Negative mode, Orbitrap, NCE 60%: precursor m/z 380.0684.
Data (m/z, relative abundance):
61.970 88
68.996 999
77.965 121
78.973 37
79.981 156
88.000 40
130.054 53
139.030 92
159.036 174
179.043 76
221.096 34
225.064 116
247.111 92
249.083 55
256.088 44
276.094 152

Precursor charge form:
[M-H]-
Theoretical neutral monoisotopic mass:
381.0759
Possible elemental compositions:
C17H14F3N3O2S (-0.5 ppm), C15H8F5N7 (-1.2 ppm), C20H16NO5P (-2.4 ppm), C15H19F3NO3PS (-4.9 ppm); 78 CHNOPSFCl formulas within 5 ppm
Best-fit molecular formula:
C17H14F3N3O2S
Which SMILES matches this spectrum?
Cc1ccc(-c2cc(C(F)(F)F)nn2-c2ccc(S(N)(=O)=O)cc2)cc1
What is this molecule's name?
celecoxib
